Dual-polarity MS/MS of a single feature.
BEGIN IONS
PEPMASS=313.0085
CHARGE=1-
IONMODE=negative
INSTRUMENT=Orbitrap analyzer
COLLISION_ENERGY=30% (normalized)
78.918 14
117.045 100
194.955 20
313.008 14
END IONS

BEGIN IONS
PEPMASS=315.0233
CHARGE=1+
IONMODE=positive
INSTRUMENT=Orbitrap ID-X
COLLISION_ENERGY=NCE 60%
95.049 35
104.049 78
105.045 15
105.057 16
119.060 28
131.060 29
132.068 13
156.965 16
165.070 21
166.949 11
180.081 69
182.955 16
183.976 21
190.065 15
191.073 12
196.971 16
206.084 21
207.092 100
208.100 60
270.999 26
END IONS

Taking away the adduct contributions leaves 314.0158 from 313.0085 as [M-H]-; 314.0160 from 315.0233 as [M+H]+.
formula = C14H11BrN4
fragments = from the [M+H]+ precursor, 156.965 C6H6Br+
smiles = Nc1c(-c2ccc(Br)cc2)nnn1-c1ccccc1
name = 4-(4-bromophenyl)-1-phenyl-1H-1,2,3-triazol-5-amine
